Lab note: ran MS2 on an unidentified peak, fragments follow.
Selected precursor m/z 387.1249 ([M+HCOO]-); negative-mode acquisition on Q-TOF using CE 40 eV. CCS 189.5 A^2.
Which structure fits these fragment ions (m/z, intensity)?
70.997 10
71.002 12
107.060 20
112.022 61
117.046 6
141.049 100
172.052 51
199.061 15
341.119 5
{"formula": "C16H18N6OS", "smiles": "Cc1nc(C)c(CNC(=O)NCc2cccc(-n3cncn3)c2)s1"}
